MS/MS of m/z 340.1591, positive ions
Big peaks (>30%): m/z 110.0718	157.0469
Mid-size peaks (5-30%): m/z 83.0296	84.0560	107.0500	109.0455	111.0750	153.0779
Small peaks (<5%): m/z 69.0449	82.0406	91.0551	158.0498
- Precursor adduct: [M+H]+
- Top-ranked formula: C15H19F2N5O2
- Write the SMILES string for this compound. CC(NC(=O)N(C)Cc1cccc(OC(F)F)c1)c1nncn1C
- MS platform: Bruker timsTOF Pro 2
- Which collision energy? 60 eV
- Collision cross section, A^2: 170.7
